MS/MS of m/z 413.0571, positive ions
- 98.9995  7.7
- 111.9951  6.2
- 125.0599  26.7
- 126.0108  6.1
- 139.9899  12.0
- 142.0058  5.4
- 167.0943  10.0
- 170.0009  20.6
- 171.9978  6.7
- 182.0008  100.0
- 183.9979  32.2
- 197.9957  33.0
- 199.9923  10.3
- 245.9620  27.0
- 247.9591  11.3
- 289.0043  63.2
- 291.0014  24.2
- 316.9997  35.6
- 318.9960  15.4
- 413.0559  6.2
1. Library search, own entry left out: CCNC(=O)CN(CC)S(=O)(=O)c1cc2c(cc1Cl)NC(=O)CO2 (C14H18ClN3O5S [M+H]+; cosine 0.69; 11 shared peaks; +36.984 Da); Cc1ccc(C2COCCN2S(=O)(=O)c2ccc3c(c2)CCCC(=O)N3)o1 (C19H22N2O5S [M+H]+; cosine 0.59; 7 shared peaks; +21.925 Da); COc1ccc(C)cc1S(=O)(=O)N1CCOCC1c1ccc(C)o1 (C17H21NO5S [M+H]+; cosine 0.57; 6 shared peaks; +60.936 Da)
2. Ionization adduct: [M+H]+
3. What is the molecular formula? C17H17ClN2O6S
4. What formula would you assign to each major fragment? 316.9997 C11H10ClN2O5S+; 289.0043 C10H10ClN2O4S+; 182.0008 C8H5ClNO2+
5. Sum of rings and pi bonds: 10
6. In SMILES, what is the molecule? Cc1ccc(C2COCCN2S(=O)(=O)c2cc3c(cc2Cl)NC(=O)CO3)o1
7. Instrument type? Bruker timsTOF Pro 2
8. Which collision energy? 20/40/60 eV combined
9. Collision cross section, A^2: 194.0
